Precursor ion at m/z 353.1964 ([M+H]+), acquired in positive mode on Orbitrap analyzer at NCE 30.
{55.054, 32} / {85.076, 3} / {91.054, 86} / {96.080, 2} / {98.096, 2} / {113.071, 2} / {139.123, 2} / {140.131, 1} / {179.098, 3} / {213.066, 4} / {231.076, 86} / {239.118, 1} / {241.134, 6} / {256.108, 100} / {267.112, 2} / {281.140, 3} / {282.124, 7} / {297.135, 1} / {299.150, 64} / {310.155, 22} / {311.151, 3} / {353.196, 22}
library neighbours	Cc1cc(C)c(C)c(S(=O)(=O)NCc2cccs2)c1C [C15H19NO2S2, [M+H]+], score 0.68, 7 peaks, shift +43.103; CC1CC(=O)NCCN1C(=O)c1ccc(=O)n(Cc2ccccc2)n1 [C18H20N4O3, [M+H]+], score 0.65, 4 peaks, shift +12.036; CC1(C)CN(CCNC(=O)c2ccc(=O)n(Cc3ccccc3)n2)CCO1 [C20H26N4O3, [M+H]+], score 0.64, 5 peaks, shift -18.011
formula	C20H24N4O2
fragments	310.155 C18H20N3O2+, 299.150 C16H19N4O2+, 256.108 C14H14N3O2+, 91.054 C7H7+, 55.054 C4H7+
diagnostic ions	91.054 = benzyl/tropylium
smiles	O=C(c1cnc(OCc2ccccc2)cn1)N1CCN(CC2CC2)CC1
